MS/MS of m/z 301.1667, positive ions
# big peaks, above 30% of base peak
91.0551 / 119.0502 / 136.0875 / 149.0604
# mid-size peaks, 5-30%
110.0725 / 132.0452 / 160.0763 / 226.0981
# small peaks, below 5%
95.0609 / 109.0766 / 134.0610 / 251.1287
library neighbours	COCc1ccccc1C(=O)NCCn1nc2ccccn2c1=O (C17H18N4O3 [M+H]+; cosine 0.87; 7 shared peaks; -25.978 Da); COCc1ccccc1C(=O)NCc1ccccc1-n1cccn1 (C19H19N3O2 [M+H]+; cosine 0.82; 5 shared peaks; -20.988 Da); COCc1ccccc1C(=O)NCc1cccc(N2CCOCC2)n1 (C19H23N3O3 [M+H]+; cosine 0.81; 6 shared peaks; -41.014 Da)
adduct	[M+H]+
formula	C16H20N4O2
diagnostic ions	91.0551 = benzyl/tropylium
groups	amide, methoxy, benzene ring
smiles	COCc1ccccc1C(=O)NCCNc1ccc(C)nn1
instrument	Bruker timsTOF Pro 2
collision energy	40 eV
ccs	172.8
